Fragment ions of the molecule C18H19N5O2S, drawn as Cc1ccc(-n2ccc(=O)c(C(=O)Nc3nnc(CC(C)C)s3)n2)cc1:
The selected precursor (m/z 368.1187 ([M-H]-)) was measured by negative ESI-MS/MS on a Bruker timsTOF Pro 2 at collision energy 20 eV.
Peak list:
**<5%** 209.051
**5-30%** 185.072 [C11H9N2O-]
**>30%** 158.061, 368.117 [C18H18N5O2S-]
Collision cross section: 285.5
